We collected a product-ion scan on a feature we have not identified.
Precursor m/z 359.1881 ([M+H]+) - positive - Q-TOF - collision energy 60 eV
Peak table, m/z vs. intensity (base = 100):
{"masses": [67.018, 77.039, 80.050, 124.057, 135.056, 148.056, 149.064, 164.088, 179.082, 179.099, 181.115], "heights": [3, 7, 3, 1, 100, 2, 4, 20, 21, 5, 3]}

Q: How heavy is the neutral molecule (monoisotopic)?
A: 358.1805
Q: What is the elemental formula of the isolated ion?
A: C19H24FN4O2+
Q: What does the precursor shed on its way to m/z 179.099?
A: C9H12N2O2
Q: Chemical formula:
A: C19H23FN4O2
Q: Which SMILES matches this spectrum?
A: CC1Cc2c(C(=O)N3CCC(c4ccc(F)cn4)CC3)n[nH]c2C(C)O1
